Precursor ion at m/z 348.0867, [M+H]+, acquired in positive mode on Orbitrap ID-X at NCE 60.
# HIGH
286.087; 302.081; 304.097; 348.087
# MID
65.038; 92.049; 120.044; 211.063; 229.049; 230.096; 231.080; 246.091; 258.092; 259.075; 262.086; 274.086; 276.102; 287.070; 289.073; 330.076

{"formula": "C20H13NO5", "smiles": "Nc1ccc2c(c1)C1(OC2=O)c2ccc(O)cc2Oc2cc(O)ccc21", "name": "6-Aminofluorescein"}
